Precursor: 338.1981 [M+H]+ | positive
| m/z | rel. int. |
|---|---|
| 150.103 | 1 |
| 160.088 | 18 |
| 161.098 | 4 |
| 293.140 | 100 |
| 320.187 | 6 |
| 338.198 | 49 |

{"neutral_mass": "337.1903", "formula": "C19H23N5O", "fragments": "320.187 C19H22N5+; 293.140 C17H17N4O+; 160.088 C9H10N3+", "groups": "amide, aniline nitrogen, benzene ring, imidazole, pyrimidine", "smiles": "Cc1cc(C)n2cc(CNc3ccccc3CC(=O)N(C)C)nc2n1", "instrument": "Bruker timsTOF Pro 2", "collision_energy": "20 eV", "ccs": "179.6"}
